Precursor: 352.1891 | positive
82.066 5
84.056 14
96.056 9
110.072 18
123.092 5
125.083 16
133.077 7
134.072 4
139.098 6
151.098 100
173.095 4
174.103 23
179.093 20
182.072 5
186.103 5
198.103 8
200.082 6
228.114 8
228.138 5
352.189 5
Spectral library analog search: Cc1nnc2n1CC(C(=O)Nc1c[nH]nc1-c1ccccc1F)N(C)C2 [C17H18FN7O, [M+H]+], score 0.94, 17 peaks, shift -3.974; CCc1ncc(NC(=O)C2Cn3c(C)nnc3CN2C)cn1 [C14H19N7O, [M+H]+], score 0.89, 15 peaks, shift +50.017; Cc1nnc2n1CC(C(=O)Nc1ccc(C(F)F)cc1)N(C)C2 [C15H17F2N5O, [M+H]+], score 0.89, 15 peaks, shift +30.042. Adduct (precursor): [M+H]+. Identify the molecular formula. C18H21N7O. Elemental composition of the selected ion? C18H22N7O+. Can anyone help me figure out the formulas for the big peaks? 179.093 C8H11N4O+; 174.103 C10H12N3+; 151.098 C7H11N4+. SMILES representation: Cc1nnc2n1CC(C(=O)Nc1cn(C)nc1-c1ccccc1)N(C)C2. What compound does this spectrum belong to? 3,7-dimethyl-N-(1-methyl-3-phenyl-1H-pyrazol-4-yl)-5H,6H,7H,8H-[1,2,4]triazolo[4,3-a]pyrazine-6-carboxamide. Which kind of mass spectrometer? Bruker timsTOF Pro 2. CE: 40 eV. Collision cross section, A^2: 180.9.
